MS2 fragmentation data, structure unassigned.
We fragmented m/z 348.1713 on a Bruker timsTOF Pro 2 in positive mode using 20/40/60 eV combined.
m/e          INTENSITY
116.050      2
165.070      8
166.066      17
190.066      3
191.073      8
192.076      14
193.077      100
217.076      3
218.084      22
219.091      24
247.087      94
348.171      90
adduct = [M+H]+
formula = C21H21N3O2
smiles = CC1COCCN1C(=O)c1cccc(-n2nccc2-c2ccccc2)c1
